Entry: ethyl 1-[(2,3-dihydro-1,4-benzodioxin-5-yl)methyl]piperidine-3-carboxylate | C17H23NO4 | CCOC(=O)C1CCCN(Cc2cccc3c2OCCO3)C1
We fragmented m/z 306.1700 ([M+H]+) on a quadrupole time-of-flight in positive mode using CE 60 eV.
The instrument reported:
* (77.0390) 999 C6H5+
* (149.0599) 788 C9H9O2+
* (105.0337) 525 C7H5O+
* (91.0547) 379 C7H7+
* (103.0545) 305 C8H7+
* (93.0701) 178 C7H9+
* (121.0651) 125 C8H9O+
* (123.0442) 110 C7H7O2+
* (107.0494) 94 C7H7O+
* (131.0494) 87 C9H7O+
* (93.0337) 45 C6H5O+
* (65.0392) 40 C5H5+
Ion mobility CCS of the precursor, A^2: 170.6
